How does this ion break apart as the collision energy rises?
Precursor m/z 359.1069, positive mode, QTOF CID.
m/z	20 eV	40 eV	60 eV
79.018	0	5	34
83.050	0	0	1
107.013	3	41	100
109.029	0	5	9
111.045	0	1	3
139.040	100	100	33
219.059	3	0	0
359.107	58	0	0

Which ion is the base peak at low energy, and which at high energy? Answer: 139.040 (C7H7O3+) and 107.013 (C6H3O2+), respectively.
Adduct: [M+H]+
Fragments: 139.040 C7H7O3+, 107.013 C6H3O2+, 79.018 C5H3O+
Formula: C18H18N2O4S
Smiles: c12sc3ncn(Cc4cc(C(=O)OC)co4)c(=O)c3c1CCC(C)C2
